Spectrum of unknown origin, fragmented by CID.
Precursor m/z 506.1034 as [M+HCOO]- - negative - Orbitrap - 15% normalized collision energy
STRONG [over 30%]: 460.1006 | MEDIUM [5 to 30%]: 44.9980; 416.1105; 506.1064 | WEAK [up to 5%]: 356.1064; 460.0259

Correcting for [M+HCOO]-, the parent compound comes out at 506.1034 - 44.9982 = 461.1052 Da.
With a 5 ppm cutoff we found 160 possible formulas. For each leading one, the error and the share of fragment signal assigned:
C14H28N3O8PS2 -0.8 ppm, 100%
C21H20FN3O6S -1.1 ppm, 100%
C15H28ClN3O7S2 -1.1 ppm, 100%
The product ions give C21H20FN3O6S and C14H28N3O8PS2 the same support; formula: C21H20FN3O6S (-1.1 ppm, RDBE 13).
Fragment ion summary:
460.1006 C21H19FN3O6S-, loss of formic acid from the adduct (CH2O2)
44.9980 CHO2-, loss of C21H20FN3O6S
Name: Prulifloxacin; Formula: C21H20FN3O6S; SMILES: Cc1oc(=O)oc1CN1CCN(c2cc3c(cc2F)c(=O)c(C(=O)O)c2n3C(C)S2)CC1
Class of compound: Quinolines and derivatives / Quinoline carboxylic acids
